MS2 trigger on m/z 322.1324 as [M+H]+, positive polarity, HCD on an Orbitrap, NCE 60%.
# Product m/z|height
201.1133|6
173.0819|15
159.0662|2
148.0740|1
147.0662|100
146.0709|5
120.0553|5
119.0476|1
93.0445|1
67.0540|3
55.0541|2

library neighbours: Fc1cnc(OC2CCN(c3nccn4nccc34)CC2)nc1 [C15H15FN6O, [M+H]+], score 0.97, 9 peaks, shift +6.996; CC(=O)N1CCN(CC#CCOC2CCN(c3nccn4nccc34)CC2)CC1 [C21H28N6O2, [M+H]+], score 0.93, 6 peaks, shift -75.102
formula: C14H19N5O2S
fragments: 201.1133 C11H13N4+; 173.0819 C9H9N4+; 147.0662 C7H7N4+; 146.0709 C8H8N3+; 120.0553 C6H6N3+; 67.0540 C5H7+
smiles: O=S(=O)(NC1CCN(c2nccn3nccc23)CC1)C1CC1
